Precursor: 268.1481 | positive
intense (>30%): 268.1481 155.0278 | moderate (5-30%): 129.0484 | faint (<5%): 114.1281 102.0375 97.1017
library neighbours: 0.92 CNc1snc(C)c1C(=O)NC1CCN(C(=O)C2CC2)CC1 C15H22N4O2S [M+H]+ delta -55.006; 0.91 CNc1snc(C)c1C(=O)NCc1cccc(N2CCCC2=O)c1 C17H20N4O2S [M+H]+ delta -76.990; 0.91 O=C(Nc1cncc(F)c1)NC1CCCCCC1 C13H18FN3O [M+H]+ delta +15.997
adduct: [M+H]+
formula: C13H21N3OS
fragments: 155.0278 C6H7N2OS+, 129.0484 C5H9N2S+, 114.1281 C7H16N+
smiles: Cc1nc(C)c(NC(=O)NCC2(C)CCCC2)s1
instrument: Bruker timsTOF Pro 2
collision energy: 20 eV
ccs: 171.0
